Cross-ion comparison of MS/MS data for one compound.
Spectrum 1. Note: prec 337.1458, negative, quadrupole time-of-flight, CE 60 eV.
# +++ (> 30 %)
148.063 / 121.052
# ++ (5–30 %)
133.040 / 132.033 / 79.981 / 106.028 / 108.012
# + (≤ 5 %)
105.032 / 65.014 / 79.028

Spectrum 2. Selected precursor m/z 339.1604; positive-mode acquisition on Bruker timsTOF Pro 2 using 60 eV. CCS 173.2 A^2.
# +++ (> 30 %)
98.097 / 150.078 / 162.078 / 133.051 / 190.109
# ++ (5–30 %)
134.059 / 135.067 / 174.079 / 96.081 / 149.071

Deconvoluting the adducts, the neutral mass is 338.1531 from 337.1458 as [M-H]-; 338.1531 from 339.1604 as [M+H]+.
Give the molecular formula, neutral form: C14H22N6O2S. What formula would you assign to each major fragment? from the [M+H]+ precursor, 190.109 C9H12N5+; 162.078 C7H8N5+; 150.078 C6H8N5+; 133.051 C6H5N4+; 98.097 C6H12N+. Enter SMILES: CCS(=O)(=O)N1CCC(CNc2ncnc3c2cnn3C)CC1.
